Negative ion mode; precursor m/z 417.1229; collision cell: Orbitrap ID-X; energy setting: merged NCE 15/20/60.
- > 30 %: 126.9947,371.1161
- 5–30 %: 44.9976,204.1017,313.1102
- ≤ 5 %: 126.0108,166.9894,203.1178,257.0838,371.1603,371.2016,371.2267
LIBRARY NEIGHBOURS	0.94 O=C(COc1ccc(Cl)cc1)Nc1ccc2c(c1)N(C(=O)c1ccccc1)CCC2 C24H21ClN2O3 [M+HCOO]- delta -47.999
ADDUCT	[M+HCOO]-
FORMULA	C20H21ClN2O3
NEUTRAL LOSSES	CH2O2 (formic acid from the adduct) to 371.1161
SMILES	Cc1ccc(NC(=O)COc2ccc(Cl)cc2)cc1N1CCCCC1=O
